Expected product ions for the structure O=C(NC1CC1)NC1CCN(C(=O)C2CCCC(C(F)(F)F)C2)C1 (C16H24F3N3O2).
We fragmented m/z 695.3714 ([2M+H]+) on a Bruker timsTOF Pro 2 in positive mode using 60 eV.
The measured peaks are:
- LARGE [over 30%]: 265.1527 [C12H20F3N2O+]
- MEDIUM [5 to 30%]: 87.0919 [C4H11N2+], 170.1295 [C8H16N3O+]
- SMALL [up to 5%]: 113.0713 [C5H9N2O+], 151.0731 [C7H10F3+], 248.1261 [C12H17F3NO+]
